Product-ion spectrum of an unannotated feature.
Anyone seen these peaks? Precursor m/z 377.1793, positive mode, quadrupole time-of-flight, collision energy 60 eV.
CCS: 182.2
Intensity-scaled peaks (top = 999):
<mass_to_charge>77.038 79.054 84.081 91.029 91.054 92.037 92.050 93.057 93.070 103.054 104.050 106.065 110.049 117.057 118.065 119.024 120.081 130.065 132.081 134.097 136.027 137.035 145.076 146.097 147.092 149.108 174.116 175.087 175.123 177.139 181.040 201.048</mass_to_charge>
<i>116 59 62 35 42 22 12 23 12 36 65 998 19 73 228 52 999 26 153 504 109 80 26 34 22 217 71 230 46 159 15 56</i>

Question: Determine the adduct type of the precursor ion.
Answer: [M+H]+
Question: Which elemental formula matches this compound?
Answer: C19H22F2N4O2
Question: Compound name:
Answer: N-[2-(2,2-difluoroethoxy)pyridin-3-yl]-4-phenyl-1,4-diazepane-1-carboxamide
Question: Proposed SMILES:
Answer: c1ccnc(OCC(F)F)c1NC(=O)N1CCCN(c2ccccc2)CC1
